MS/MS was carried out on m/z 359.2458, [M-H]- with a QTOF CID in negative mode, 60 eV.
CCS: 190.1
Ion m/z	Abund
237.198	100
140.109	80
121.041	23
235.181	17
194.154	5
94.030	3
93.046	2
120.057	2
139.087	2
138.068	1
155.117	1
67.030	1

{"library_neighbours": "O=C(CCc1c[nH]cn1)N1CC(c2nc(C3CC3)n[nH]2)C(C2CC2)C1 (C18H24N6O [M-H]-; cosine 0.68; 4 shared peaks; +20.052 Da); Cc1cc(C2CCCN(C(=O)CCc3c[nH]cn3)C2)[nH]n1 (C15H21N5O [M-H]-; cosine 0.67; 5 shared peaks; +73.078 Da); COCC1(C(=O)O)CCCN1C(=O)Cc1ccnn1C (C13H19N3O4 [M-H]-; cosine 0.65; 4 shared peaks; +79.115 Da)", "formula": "C20H32N4O2", "smiles": "CC1CN(C(=O)CCc2c[nH]cn2)CC1CNC(=O)CC1CCCCC1"}
